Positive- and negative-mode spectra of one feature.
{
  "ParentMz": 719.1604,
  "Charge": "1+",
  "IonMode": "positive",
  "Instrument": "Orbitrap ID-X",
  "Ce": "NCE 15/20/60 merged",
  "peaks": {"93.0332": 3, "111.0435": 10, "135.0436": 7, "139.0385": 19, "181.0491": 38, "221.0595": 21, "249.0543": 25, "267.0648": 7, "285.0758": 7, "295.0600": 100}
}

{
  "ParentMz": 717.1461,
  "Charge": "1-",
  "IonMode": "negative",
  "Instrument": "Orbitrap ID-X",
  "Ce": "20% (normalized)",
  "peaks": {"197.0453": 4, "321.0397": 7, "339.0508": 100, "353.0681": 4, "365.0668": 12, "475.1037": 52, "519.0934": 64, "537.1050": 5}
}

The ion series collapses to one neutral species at 718.1531 from 719.1604 as [M+H]+; 718.1534 from 717.1461 as [M-H]-.
1. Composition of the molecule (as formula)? C36H30O16
2. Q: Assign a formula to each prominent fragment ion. from the [M-H]- precursor, 519.0934 C27H19O11-; 475.1037 C26H19O9-; 365.0668 C20H13O7-; 339.0508 C18H11O7-; 321.0397 C18H9O6-
3. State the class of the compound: Lignans, neolignans and related compounds / Aryltetralin lignans
4. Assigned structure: c1(O)cc(CC(OC(=O)C2C(C(=O)OC(Cc3ccc(O)c(O)c3)C(=O)O)=Cc3cc(O)c(O)cc3C2c2ccc(O)c(O)c2)C(=O)O)ccc1O
5. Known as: Rabdosiin
6. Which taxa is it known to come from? Arnebia euchroma, Salvia yunnanensis and others
